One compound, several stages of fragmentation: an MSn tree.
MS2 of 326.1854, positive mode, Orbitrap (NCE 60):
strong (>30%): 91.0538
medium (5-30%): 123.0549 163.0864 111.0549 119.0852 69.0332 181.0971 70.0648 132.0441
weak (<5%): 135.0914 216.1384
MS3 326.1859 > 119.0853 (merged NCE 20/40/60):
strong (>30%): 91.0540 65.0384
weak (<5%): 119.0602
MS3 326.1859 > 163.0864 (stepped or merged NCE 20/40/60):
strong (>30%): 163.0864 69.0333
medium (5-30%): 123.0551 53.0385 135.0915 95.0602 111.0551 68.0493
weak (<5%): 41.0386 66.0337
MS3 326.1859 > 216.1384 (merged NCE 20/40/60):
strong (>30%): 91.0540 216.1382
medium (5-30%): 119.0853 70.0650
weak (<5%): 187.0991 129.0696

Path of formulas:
C19H24N3O2+ -(C10H13N3O2)-> C9H11+
C19H24N3O2+ -(C10H13NO)-> C9H11N2O+
C19H24N3O2+ -(C5H6N2O)-> C14H18NO+
Adduct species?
[M+H]+
Which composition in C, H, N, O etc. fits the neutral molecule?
C19H23N3O2
SMILES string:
CCC(C(=O)N1CC(Cn2nc(C)ccc2=O)C1)c1ccccc1
